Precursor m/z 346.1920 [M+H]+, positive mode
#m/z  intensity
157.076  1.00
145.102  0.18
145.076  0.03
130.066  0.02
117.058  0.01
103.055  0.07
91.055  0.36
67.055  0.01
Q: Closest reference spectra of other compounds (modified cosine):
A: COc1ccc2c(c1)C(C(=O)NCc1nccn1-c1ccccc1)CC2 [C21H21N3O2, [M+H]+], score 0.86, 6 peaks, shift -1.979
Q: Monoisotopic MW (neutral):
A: 345.1841
Q: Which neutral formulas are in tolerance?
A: C22H23N3O (+1.8 ppm), C12H24FN9S (-3.5 ppm), C14H27N5O3S (+3.7 ppm); 36 CHNOPSFCl formulas within 10 ppm
Q: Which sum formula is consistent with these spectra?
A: C22H23N3O
Q: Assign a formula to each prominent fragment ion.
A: 157.076 C10H9N2+, 145.102 C11H13+, 103.055 C8H7+, 91.055 C7H7+
Q: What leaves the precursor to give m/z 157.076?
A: C12H15NO
Q: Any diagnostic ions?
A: 91.055 = benzyl/tropylium
Q: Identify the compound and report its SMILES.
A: c1cccc(C2CCCC2C(=O)NCc2ncc(-c3ccccc3)[nH]2)c1
Q: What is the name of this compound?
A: 2-phenyl-N-[(5-phenyl-1H-imidazol-2-yl)methyl]cyclopentane-1-carboxamide
Q: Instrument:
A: Bruker timsTOF Pro 2
Q: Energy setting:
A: 40 eV
Q: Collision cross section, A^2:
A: 186.8
